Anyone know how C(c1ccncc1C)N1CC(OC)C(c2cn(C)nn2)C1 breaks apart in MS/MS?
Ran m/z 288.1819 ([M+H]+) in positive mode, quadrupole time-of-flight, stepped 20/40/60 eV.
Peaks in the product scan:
intense (> 30 %): 106.0652 [C7H8N+], 288.1825 [C15H22N5O+] | moderate (5–30 %): 77.0385 [C6H5+], 79.0543, 80.0496 [C5H6N+], 94.0653 [C6H8N+], 107.0606 [C6H7N2+], 107.0726 [C7H9N+], 121.0764 [C7H9N2+], 122.0842 [C7H10N2+], 126.0918, 195.1241 [C9H15N4O+]
CCS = 167.2
